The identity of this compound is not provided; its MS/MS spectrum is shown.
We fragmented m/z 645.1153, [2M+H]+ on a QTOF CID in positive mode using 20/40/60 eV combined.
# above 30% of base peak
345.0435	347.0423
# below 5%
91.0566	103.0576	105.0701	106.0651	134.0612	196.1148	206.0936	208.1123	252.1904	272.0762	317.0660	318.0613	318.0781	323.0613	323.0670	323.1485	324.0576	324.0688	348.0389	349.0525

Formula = C15H15ClN2O2S
Smiles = Clc1c(O)nsc1C(=O)N(CC=C)CCc1ccccc1
